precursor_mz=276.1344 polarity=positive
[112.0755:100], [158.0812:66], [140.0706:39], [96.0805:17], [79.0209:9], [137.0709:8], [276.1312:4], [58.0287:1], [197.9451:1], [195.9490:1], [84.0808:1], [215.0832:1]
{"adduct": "[M+H]+", "formula": "C14H17N3O3", "fragments": "137.0709 C7H9N2O+; 112.0755 C6H10NO+; 96.0805 C6H10N+", "rdbe": "8", "smiles": "CNC(=O)C1(c2nc(-c3cc(C)oc3C)no2)CCC1", "name": "1-[3-(2,5-dimethylfuran-3-yl)-1,2,4-oxadiazol-5-yl]-N-methylcyclobutane-1-carboxamide", "instrument": "Orbitrap ID-X", "collision_energy": "15% (normalized)"}
